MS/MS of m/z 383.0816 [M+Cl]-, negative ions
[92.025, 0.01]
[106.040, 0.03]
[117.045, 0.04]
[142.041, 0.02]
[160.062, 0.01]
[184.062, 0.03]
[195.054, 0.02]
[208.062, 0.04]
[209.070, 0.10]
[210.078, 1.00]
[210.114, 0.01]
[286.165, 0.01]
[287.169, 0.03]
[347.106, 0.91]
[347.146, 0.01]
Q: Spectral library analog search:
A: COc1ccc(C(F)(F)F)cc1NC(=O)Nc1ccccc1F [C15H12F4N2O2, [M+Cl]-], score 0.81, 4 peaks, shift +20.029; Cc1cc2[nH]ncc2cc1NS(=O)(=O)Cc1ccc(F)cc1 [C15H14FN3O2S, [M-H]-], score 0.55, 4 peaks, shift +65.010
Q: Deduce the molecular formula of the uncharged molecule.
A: C18H13FN6O
Q: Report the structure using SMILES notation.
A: Cc1c(C(=O)Nc2ccc(F)cc2)cnc2nc(-c3cccnc3)nn12
Q: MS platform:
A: Orbitrap ID-X
Q: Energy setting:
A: NCE 15/20/60 merged
